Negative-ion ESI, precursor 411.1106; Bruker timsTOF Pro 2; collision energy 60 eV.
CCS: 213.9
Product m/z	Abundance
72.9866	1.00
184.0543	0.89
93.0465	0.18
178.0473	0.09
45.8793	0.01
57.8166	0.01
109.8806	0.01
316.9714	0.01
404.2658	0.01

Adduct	[M-H]-
Formula	C18H19F3N4O2S
Smiles	O=C(Nc1nnc(C2CCOCC2)s1)NC1(c2ccc(C(F)(F)F)cc2)CC1
Name	1-[5-(oxan-4-yl)-1,3,4-thiadiazol-2-yl]-3-{1-[4-(trifluoromethyl)phenyl]cyclopropyl}urea
